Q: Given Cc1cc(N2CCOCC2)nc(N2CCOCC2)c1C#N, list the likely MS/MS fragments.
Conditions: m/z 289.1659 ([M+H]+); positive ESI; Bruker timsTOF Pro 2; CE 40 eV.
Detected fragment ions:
201.1140 (100), 245.1400 (80), 174.1028 (71), 200.1187 (70), 157.0736 (63), 173.0938 (50), 199.1023 (49), 198.1039 (43), 160.0876 (41), 172.0879 (41), 186.1033 (40)
CCS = 170.9
